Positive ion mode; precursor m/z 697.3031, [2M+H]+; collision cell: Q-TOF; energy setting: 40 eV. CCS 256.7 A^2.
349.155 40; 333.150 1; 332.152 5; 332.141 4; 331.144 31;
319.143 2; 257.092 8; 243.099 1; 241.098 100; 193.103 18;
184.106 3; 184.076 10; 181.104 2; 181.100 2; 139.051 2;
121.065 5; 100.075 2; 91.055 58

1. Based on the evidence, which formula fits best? C21H20N2O3
2. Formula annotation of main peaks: 349.155 C21H21N2O3+; 241.098 C14H13N2O2+; 91.055 C7H7+
3. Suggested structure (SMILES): O=C(NCc1cccc(COCc2ccccc2)c1)c1cc[nH]c(=O)c1
